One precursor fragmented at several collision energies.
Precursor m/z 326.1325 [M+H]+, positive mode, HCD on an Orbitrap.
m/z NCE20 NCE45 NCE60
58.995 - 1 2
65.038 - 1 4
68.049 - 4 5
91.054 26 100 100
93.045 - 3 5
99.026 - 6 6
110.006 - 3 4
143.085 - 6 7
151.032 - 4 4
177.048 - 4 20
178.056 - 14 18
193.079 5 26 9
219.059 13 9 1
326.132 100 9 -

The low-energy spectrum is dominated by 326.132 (C18H20N3OS+), the high-energy spectrum by 91.054 (C7H7+).
Assigned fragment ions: 219.059 C11H11N2OS+; 193.079 C10H13N2S+; 178.056 C9H10N2S+; 177.048 C9H9N2S+; 91.054 C7H7+. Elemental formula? C18H19N3OS. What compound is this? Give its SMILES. CC(C)c1nc(-n2cccc2)sc1C(=O)NCc1ccccc1. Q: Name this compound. N-BENZYL-4-(PROPAN-2-YL)-2-(1H-PYRROL-1-YL)-1,3-THIAZOLE-5-CARBOXAMIDE.
